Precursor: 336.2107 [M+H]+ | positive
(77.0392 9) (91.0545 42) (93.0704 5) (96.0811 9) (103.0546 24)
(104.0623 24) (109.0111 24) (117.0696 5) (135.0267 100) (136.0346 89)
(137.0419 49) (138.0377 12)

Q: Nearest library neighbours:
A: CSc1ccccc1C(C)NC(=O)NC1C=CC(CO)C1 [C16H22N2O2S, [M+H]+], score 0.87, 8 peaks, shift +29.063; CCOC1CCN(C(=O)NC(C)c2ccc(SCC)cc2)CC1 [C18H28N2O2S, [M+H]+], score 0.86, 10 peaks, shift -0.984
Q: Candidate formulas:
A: C18H29N3OS (+0.9 ppm), C10H25N9O4 (+1.4 ppm), C16H31FNO3P (+2.6 ppm), C23H26FN (-4.5 ppm), C20H30ClNO (+5.5 ppm); 20 CHNOPSFCl formulas within 10 ppm
Q: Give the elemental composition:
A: C18H29N3OS
Q: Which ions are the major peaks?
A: 137.0419 C8H9S+; 136.0346 C8H8S+; 135.0267 C8H7S+
Q: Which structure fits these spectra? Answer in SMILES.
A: CCSc1ccccc1C(C)NC1CCN(CC(=O)NC)CC1
Q: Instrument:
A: Bruker timsTOF Pro 2
Q: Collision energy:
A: 60 eV
Q: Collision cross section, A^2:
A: 179.8
